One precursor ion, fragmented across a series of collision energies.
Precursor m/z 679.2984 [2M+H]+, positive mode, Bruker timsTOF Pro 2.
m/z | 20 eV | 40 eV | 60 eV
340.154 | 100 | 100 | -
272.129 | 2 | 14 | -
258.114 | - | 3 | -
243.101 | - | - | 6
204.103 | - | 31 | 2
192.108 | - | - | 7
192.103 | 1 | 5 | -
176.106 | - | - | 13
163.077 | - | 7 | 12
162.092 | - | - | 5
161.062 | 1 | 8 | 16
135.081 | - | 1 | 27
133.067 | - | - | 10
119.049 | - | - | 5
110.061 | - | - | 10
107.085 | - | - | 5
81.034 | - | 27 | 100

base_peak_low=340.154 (C20H22NO4+); base_peak_high=81.034 (C5H5O+)
1. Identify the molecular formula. C20H21NO4
2. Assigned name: 2-(2,3-dimethylphenoxy)-N,N-bis[(furan-2-yl)methyl]acetamide
3. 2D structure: Cc1cccc(OCC(=O)N(Cc2ccco2)Cc2ccco2)c1C
